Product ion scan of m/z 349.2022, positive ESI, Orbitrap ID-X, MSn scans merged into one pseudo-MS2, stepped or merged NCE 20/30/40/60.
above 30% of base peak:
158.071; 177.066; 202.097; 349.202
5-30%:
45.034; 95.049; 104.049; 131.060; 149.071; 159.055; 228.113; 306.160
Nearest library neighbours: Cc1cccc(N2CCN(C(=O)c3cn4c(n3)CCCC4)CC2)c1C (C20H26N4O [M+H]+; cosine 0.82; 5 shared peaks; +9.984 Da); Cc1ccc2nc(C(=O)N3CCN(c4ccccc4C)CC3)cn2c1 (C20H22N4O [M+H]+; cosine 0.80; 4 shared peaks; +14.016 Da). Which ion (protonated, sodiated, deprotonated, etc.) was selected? [M+H]+. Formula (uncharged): C21H24N4O. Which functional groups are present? amide; aniline nitrogen; benzene ring; pyridine; piperazine; imidazole. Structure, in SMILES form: Cc1ccn2cc(C(=O)N3CCN(c4cccc(C)c4C)CC3)nc2c1.
